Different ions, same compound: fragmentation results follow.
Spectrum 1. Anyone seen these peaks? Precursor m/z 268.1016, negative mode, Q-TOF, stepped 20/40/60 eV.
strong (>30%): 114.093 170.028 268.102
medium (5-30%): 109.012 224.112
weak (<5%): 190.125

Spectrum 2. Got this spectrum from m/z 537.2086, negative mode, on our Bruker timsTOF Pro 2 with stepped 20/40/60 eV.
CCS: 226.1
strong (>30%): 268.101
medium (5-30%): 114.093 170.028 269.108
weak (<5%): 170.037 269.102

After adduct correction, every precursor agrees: 269.1089 from 268.1016 as [M-H]-; 269.1079 from 537.2086 as [2M-H]-.
Q: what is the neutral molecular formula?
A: C13H19NO3S
Q: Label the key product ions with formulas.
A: from the [2M-H]- precursor, 268.101 C13H18NO3S-, 170.028 C7H8NO2S-, 114.093 C6H12NO-
Q: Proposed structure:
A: CC(C)(C)CC(=O)NC(CC(=O)O)c1cccs1
